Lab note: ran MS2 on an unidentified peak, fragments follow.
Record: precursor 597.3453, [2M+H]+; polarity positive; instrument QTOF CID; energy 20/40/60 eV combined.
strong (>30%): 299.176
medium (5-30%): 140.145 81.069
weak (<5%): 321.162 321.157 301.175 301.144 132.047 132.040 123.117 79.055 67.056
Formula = C18H22N2O2
Smiles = O=C(Cc1noc2ccccc12)NCCC1CC2CCC1C2
